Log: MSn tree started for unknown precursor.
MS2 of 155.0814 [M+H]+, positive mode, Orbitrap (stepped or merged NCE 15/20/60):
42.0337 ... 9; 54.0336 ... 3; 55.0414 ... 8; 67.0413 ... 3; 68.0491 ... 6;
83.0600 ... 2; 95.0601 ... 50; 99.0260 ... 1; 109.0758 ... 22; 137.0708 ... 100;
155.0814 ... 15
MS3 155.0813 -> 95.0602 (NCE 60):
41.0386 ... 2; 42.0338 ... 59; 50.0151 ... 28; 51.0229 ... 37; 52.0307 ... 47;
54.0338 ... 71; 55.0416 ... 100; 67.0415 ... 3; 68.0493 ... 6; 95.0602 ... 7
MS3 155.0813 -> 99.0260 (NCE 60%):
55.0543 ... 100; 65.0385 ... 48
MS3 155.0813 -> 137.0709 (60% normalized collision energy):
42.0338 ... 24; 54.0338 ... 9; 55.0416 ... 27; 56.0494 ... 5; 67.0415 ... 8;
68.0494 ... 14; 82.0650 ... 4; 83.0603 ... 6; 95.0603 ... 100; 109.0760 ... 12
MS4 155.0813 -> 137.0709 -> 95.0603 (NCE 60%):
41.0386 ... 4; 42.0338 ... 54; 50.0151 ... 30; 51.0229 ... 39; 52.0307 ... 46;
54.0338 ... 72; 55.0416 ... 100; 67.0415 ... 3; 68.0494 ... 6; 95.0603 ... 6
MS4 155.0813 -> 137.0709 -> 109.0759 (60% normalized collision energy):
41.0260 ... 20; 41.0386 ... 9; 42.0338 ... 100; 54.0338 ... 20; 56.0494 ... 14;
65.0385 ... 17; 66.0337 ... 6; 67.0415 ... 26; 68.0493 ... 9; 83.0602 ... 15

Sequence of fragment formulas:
C7H11N2O2+ -(C2H4O2)-> C5H7N2+
C7H11N2O2+ -(H2O)-> C7H9N2O+ -(C2H2O)-> C5H7N2+
C7H11N2O2+ -(H2O)-> C7H9N2O+ -(CO)-> C6H9N2+
1. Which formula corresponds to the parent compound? C7H10N2O2
2. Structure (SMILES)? C(CC(=O)O)c1ccn(C)n1
3. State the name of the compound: 3-(1-methyl-1H-pyrazol-3-yl)propanoic acid
